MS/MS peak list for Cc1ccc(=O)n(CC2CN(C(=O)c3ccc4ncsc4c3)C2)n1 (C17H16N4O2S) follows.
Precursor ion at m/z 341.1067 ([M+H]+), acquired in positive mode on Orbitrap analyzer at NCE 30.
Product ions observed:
ABUNDANT [above 30% of base peak]	162.0009 [C8H4NOS+], 181.0973, 163.0866 [C9H11N2O+], 231.0590 [C12H11N2OS+]
LESS ABUNDANT [5-30%]	341.1065 [C17H17N4O2S+], 111.0552 [C5H7N2O+], 151.0866 [C8H11N2O+], 123.0552 [C6H7N2O+], 135.0916 [C8H11N2+]
